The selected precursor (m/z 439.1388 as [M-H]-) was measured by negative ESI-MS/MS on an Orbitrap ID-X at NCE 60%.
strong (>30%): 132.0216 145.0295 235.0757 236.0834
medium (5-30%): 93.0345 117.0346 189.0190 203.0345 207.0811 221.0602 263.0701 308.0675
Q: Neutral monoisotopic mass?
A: 440.1471
Q: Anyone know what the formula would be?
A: C24H24O8
Q: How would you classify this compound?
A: Fatty acid esters
Q: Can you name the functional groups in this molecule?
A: ester; lactone; phenol; methoxy; benzene ring; epoxide
Q: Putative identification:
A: Butyrolactone III
Q: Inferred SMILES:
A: COC(=O)C1(Cc2ccc(O)c(CC3OC3(C)C)c2)OC(=O)C(O)=C1c1ccc(O)cc1
